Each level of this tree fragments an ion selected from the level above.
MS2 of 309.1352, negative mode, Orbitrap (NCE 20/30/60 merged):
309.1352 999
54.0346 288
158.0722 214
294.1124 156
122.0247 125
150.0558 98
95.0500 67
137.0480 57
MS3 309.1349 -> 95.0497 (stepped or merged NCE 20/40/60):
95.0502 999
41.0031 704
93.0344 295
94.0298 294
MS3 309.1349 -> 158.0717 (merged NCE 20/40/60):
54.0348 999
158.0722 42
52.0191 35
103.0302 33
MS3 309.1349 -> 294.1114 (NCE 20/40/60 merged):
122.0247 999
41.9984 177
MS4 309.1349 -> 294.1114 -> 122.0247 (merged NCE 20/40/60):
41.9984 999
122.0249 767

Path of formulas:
C17H17N4O2- -(C11H10N4O)-> C6H7O-
C17H17N4O2- -(C8H9NO2)-> C9H8N3-
C17H17N4O2- -(CH3)-> C16H14N4O2- -(C10H10N3)-> C6H4NO2-
Q: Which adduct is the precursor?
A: [M-H]-
Q: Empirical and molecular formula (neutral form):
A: C17H18N4O2
Q: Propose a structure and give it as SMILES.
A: Cc1cc(C(=O)NCc2cc(-c3ccncc3)nn2C)c(C)o1
